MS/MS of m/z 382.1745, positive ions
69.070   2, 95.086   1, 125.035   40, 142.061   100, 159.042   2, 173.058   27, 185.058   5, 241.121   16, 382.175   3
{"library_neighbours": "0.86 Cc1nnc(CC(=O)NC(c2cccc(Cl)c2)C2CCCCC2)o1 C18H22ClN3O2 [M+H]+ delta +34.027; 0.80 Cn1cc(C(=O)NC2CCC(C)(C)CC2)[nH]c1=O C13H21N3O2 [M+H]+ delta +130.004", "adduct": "[M+H]+", "neutral_mass": "381.1664", "formula": "C19H22F3N3O2", "rdbe": "9", "smiles": "Cn1nc(C(=O)NC(c2cccc(C(F)(F)F)c2)C2CCCCC2)cc1O", "instrument": "Bruker timsTOF Pro 2", "collision_energy": "20 eV", "ccs": "194.5"}
